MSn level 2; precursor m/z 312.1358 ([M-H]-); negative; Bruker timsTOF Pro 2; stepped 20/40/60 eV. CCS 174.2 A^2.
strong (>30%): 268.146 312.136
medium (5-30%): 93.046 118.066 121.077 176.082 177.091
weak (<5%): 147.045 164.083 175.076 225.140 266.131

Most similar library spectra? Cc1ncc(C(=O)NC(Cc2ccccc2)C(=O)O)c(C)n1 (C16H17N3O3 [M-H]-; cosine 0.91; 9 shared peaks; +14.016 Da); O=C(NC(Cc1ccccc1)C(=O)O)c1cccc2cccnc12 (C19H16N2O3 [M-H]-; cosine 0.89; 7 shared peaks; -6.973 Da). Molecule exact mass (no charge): 313.1426. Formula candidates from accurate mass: C10H19N9OS (-0.8 ppm), C17H19N3O3 (+1.4 ppm), C12H20ClN7O (+4.1 ppm), C16H24ClNO3 (-4.5 ppm), C12H28ClN3S2 (+5.6 ppm); 35 CHNOPSFCl formulas within 10 ppm. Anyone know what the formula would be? C17H19N3O3. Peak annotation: 268.146 C16H18N3O-, 266.131 C16H16N3O-, 176.082 C9H10N3O-, 121.077 C7H9N2-, 118.066 C8H8N-. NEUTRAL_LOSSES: CO2 (carbon dioxide) to 268.146; CH2O2 (formic acid (or H2O + CO)) to 266.131. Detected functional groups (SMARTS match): carboxylic acid, amide, benzene ring, pyrimidine. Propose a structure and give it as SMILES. CC(C)c1ncncc1C(=O)NC(Cc1ccccc1)C(=O)O. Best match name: 3-phenyl-2-{[4-(propan-2-yl)pyrimidin-5-yl]formamido}propanoic acid.
